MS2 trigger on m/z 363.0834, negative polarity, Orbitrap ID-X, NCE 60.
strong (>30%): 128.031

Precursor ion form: [M+Cl]-
Candidate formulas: C13H26Cl2N2OS (-0.9 ppm), C17H14F2N4O (+1.3 ppm), C16H21FO4S (-1.4 ppm), C14H15F3N4O2 (-2.2 ppm), C9H18F2N6O3S (+3.3 ppm); 29 CHNOPSFCl formulas within 5 ppm
So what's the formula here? C17H14F2N4O
What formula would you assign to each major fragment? 128.031 C6H4F2N-
Which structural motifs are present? urea; benzene ring; pyrazole; aryl fluoride
Suggested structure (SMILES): Cn1ncc(NC(=O)Nc2ccc(F)cc2F)c1-c1ccccc1
